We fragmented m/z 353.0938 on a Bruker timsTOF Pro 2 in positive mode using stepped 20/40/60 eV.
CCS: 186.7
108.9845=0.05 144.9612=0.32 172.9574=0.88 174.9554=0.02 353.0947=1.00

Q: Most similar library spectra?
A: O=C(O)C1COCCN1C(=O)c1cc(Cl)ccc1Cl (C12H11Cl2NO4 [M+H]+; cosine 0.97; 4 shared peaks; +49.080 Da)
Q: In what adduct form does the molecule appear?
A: [M+H]+
Q: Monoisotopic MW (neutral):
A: 352.0858
Q: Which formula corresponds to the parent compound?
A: C16H18Cl2N4O
Q: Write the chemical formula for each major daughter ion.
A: 172.9574 C7H3Cl2O+; 144.9612 C6H3Cl2+; 108.9845 C6H2Cl+
Q: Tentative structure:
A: CC(C)Cc1nnc2n1CCN(C(=O)c1ccc(Cl)c(Cl)c1)C2
